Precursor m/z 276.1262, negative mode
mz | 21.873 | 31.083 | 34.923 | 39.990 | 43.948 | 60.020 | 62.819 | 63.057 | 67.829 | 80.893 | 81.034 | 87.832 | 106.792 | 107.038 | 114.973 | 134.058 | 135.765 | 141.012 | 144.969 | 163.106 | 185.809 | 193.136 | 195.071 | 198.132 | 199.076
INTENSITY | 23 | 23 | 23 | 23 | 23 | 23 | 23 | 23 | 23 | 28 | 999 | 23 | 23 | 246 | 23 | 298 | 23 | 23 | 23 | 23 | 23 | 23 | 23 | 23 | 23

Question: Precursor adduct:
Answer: [M-H]-
Question: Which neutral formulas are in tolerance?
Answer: C15H19NO4 (+7.5 ppm), C12H21ClFN3O (-8.1 ppm), C7H18F3N5O3 (-9.7 ppm); 15 CHNOPSFCl formulas within 10 ppm
Question: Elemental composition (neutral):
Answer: C15H19NO4
Question: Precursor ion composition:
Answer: C15H18NO4-
Question: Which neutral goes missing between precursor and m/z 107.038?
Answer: C9H13O3
Question: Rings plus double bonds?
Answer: 7
Question: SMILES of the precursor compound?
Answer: Cc1ccc(C(=O)N2C(C(=O)O)CC3CCCCC32)o1
Question: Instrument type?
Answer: Bruker timsTOF Pro 2
Question: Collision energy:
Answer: 60 eV
Question: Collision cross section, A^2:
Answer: 248.3
